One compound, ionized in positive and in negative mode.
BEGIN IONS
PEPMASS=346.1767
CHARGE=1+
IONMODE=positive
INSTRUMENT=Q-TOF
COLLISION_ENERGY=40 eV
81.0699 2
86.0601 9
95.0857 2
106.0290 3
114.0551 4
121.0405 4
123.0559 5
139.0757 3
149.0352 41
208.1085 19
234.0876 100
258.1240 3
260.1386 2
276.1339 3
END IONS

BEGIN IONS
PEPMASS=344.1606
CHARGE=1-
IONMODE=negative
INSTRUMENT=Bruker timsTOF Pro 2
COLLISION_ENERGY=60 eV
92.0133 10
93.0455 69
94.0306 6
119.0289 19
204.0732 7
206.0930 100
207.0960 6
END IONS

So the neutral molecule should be 345.1694 from 346.1767 as [M+H]+, 345.1679 from 344.1606 as [M-H]-.
{"formula": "C18H23N3O4", "fragments": "from the [M-H]- precursor, 206.0930 C10H12N3O2-; 94.0306 C5H4NO-; 93.0455 C5H5N2-; 92.0133 C5H2NO-", "smiles": "O=C(Nc1ccc(C(=O)N2CCOCC2)cn1)C1CCOC1C1CC1"}
